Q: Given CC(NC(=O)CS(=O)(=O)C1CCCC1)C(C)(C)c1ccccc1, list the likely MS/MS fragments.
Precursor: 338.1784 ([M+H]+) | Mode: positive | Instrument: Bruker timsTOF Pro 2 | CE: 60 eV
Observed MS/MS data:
-----
77.040 / 9 "C6H5+"
79.055 / 11 "C6H7+"
91.055 / 100
103.055 / 13 "C8H7+"
105.071 / 73 "C8H9+"
-----
Ion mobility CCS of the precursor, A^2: 179.5
